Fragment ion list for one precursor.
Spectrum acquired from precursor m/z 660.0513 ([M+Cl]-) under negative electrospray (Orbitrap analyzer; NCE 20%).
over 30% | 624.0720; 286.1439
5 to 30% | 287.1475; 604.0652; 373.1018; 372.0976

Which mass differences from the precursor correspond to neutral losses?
ClH (hydrogen chloride) to 624.0720
Best-fit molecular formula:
C26H17ClF9N3O3
Structural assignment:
O=C(CNC(=O)c1ccc(C2=NOC(c3cc(Cl)cc(C(F)(F)F)c3)(C(F)(F)F)C2)c2ccccc12)NCC(F)(F)F
Substance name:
Afoxolaner
